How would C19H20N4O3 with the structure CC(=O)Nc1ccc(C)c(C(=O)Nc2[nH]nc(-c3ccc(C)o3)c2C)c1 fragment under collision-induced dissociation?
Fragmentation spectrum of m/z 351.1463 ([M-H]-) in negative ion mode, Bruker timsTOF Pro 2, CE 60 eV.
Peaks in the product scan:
abundant [above 30% of base peak] | 134.0722 [C7H8N3-]; 160.0513 [C8H6N3O-]
less abundant [5-30%] | 78.0328; 92.0488; 106.0323; 106.0666 [C7H8N-]; 132.0559 [C7H6N3-]; 134.0687; 146.0617 [C9H8NO-]; 158.0341; 176.0818 [C9H10N3O-]; 202.0602; 202.0664
low abundance [below 5%] | 104.0500 [C7H6N-]; 133.0427; 133.0641; 146.0586; 159.0313
Collision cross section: 190.5
